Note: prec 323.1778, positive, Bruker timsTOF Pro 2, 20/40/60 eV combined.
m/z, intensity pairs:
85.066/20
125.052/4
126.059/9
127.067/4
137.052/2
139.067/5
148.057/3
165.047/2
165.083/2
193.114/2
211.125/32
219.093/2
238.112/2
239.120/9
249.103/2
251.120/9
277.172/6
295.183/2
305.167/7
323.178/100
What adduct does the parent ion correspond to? [M+H]+. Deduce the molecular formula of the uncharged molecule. C17H23FN2O3. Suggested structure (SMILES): O=C(Nc1ccc(NCC2CCCO2)c(F)c1)C1CCCCO1. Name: N-(3-fluoro-4-{[(oxolan-2-yl)methyl]amino}phenyl)oxane-2-carboxamide.
